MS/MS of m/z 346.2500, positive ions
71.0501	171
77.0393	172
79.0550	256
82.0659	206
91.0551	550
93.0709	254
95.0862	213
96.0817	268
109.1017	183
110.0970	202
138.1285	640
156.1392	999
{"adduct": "[M+H]+", "formula": "C20H31N3O2", "fragments": "156.1392 C9H18NO+, 138.1285 C9H16N+, 91.0551 C7H7+", "diagnostic_ions": "91.0551 = benzyl/tropylium; 77.0393 = phenyl", "smiles": "CN(C)Cc1ccc(CNC(=O)N2CCC(C3CCCO3)CC2)cc1", "name": "N-({4-[(dimethylamino)methyl]phenyl}methyl)-4-(oxolan-2-yl)piperidine-1-carboxamide", "instrument": "Bruker timsTOF Pro 2", "collision_energy": "60 eV", "ccs": "175.3"}
